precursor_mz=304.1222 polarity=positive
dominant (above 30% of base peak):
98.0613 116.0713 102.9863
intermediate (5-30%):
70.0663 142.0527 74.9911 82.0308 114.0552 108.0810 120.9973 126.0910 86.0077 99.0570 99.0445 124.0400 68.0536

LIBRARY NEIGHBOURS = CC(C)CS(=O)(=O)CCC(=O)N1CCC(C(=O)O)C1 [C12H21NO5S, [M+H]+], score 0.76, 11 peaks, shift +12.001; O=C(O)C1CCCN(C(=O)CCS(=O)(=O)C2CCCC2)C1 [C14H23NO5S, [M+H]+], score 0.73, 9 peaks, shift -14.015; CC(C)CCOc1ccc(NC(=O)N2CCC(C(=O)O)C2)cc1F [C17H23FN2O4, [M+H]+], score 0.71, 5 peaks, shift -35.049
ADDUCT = [M+H]+
FORMULA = C13H21NO5S
DIAGNOSTIC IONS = 70.0663 = pyrrolinium (proline/pyrrolidine immonium)
SMILES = O=C(O)C1CCN(C(=O)CCS(=O)(=O)C2CCCC2)C1
INSTRUMENT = Bruker timsTOF Pro 2
COLLISION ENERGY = 60 eV
CCS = 170.0
